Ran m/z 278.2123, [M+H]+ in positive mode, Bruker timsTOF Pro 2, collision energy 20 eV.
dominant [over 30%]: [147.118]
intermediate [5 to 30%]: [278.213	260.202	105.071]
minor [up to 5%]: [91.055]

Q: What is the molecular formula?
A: C17H27NO2
Q: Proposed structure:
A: CC(C)Cc1ccc(CNCC2(O)CCOCC2)cc1
